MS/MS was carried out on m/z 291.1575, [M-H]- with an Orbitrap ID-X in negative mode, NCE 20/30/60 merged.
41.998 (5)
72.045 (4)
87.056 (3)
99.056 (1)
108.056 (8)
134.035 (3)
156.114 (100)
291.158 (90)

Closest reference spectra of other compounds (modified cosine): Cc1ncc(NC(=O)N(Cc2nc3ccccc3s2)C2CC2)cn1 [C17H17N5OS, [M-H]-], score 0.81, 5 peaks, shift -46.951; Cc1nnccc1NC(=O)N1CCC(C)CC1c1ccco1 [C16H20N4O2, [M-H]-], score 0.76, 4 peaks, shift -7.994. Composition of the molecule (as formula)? C13H20N6O2. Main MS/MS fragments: 156.114 C7H14N3O-, 108.056 C5H6N3-, 72.045 C3H6NO-, 41.998 CNO-. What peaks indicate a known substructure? 41.998 = cyanate. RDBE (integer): 7. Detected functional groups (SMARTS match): amide; tertiary amine; urea; piperazine. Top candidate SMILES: C1CN(C(=O)Nc2ccnnc2C)CCN1CC(=O)NC.
